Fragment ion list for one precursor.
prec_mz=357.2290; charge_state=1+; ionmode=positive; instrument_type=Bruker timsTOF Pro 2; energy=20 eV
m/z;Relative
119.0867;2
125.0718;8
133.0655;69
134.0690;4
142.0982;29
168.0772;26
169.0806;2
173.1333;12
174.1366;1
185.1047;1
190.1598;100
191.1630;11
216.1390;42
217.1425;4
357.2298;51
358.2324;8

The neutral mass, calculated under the [M+H]+ assumption, is 357.2290 - 1.0073 = 356.2217 Da.
10 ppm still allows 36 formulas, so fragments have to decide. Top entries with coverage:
C20H28N4O2 +1.4 ppm, 94%
C17H29FN4O3 -1.8 ppm, 83%
C15H29ClN8 +3.8 ppm, 70%
C13H25FN10O +5.7 ppm, 81%
C17H32N4O2S -8.1 ppm, 81%
Most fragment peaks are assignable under C20H28N4O2, so it is kept (+1.4 ppm, RDBE 9).
Can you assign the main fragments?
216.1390 C14H18NO+, loss of C6H11N3O
190.1598 C13H20N+, loss of C7H9N3O2
173.1333 C13H17+, loss of C7H12N4O2
168.0772 C7H10N3O2+, loss of C13H19N
142.0982 C6H12N3O+, loss of C14H17NO
Substructure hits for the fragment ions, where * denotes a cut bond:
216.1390 *C(=O)N1CCCCC1c1cccc(C)c1C
190.1598 *N1CCCCC1c1cccc(C)c1C
173.1333 *CCCCC(*)c1cccc(C)c1C
168.0772 *C(=O)NCCCc1nc(C)no1
Compound: 2-(2,3-dimethylphenyl)-N-[3-(3-methyl-1,2,4-oxadiazol-5-yl)propyl]piperidine-1-carboxamide. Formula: C20H28N4O2. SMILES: Cc1noc(CCCNC(=O)N2CCCCC2c2cccc(C)c2C)n1.
